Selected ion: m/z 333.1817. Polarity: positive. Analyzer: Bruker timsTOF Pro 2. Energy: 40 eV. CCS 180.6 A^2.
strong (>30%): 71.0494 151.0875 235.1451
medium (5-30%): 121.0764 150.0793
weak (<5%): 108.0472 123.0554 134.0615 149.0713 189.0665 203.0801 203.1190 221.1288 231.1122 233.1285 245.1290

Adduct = [M+H]+
Neutral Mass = 332.1736
Precursor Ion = C18H25N2O4+
Fragments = 235.1451 C13H19N2O2+, 151.0875 C8H11N2O+, 71.0494 C4H7O+
Formula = C18H24N2O4
Rdbe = 8
Groups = amide; benzene ring
Smiles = N(C(=O)C1CCCO1)c1ccc2c(c1)N(C(=O)C(C)(C)C)CCO2
